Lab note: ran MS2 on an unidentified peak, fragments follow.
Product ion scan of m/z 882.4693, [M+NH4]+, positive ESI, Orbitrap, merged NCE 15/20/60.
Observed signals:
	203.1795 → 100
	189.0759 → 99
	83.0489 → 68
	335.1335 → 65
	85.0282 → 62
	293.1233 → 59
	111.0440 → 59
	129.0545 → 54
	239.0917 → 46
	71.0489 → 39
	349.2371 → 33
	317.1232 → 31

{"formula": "C41H68O19", "smiles": "C=CC(C)(O)CCC=C(C)CCC=C(C)COC1OC(C)C(OC2OC(C)C(OC3OC(C)C(OC4OC(C)C(OC(C)=O)C(O)C4O)C(O)C3O)C(O)C2O)C(O)C1O"}
